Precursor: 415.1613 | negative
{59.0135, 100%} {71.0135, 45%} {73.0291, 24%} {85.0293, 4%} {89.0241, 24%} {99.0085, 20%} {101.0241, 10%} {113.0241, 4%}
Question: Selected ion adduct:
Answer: [M-H]-
Question: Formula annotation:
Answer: C19H28O10
Question: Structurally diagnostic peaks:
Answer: 113.0241 = hexuronic-acid or hexose ring fragment; 59.0135 = acetate or sugar cross-ring ion
Question: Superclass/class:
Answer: Carbohydrates and carbohydrate conjugates
Question: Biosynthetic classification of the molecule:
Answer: Shikimates and Phenylpropanoids > Phenylethanoids (C6-C2)
Question: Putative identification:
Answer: Icariside D1
Question: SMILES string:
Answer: OCC1(O)COC(OCC2OC(OCCc3ccccc3)C(O)C(O)C2O)C1O
Question: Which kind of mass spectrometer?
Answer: Orbitrap ID-X
Question: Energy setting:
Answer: 60% (normalized)
